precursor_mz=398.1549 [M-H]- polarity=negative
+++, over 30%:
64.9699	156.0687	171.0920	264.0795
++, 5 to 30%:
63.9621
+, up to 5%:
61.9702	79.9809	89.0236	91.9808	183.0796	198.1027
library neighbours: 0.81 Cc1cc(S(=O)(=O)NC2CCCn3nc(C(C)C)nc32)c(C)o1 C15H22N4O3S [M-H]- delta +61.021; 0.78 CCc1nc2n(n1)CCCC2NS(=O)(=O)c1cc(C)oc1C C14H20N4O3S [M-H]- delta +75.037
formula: C21H25N3O3S
fragments: 171.0920 C11H11N2-, 64.9699 HO2S-, 63.9621 O2S-
smiles: C(CNS(=O)(=O)CCc1ccc(OC)cc1)c1ccc(-c2ccnn2C)cc1
instrument: Orbitrap ID-X, MSn scans merged into one pseudo-MS2
collision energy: NCE 15/20/40/60 merged
